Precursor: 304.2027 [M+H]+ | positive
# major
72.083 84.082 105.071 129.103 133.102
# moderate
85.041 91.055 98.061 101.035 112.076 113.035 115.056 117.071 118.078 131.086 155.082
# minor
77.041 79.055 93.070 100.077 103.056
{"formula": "C17H25N3O2", "diagnostic_ions": "91.055 = benzyl/tropylium", "rdbe": "7", "groups": "amide; urea; benzene ring; pyrrolidine", "smiles": "C(Cc1cc(C)cc(C)c1)NC(=O)NCC(=O)N1CCCC1", "instrument": "Bruker timsTOF Pro 2", "collision_energy": "60 eV", "ccs": "248.8"}
